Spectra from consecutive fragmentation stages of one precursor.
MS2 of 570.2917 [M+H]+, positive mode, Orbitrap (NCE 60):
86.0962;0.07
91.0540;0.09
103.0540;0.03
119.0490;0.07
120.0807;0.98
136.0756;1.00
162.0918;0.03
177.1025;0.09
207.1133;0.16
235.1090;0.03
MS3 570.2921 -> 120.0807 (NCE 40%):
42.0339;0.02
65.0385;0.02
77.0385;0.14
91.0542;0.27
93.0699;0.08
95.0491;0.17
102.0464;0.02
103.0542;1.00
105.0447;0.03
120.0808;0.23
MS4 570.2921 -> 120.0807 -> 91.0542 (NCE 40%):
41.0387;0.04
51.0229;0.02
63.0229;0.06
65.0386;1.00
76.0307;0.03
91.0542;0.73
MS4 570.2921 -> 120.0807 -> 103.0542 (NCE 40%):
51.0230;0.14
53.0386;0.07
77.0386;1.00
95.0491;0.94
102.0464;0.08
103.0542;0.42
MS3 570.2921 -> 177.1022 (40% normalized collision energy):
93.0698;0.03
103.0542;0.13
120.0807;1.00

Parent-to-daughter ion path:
C29H40N5O7+ -(C21H30N4O7)-> C8H10N+ -(CH3N)-> C7H7+
C29H40N5O7+ -(C21H30N4O7)-> C8H10N+ -(H3N)-> C8H7+
C29H40N5O7+ -(C19H27N3O6)-> C10H13N2O+
Neutral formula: C29H39N5O7. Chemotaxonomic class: Amino acids, peptides, and analogues. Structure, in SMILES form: C(=O)(CNC(=O)C(C)NC(=O)C(N)Cc1ccc(O)cc1)NC(Cc1ccccc1)C(=O)NC(CC(C)C)C(=O)O. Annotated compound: DADLE.
